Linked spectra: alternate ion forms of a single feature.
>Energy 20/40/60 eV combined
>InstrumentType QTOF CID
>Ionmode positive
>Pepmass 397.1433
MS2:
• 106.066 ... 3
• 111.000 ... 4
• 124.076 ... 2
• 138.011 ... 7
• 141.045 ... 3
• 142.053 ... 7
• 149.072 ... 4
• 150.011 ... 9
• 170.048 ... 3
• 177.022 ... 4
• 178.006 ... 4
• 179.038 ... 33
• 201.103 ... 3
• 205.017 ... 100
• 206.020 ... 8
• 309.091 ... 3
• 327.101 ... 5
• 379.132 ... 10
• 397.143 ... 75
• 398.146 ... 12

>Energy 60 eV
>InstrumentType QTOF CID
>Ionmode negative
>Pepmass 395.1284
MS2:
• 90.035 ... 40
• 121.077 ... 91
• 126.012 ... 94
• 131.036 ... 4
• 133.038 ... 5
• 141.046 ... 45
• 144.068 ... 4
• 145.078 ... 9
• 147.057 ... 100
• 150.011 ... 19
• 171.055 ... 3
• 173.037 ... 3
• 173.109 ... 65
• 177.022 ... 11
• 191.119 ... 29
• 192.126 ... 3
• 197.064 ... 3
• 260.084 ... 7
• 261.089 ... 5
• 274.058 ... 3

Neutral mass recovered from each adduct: 396.1360 from 397.1433 as [M+H]+; 396.1357 from 395.1284 as [M-H]-.
- Formula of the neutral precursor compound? C21H21ClN4O2
- Major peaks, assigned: from the [M+H]+ precursor, 379.132 C21H20ClN4O+, 327.101 C17H16ClN4O+, 205.017 C10H6ClN2O+, 179.038 C9H8ClN2+, 142.053 C9H6N2+
- Structure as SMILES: CCCC(=O)Nc1cccc(NC(=O)c2cnn(-c3ccccc3Cl)c2)c1C
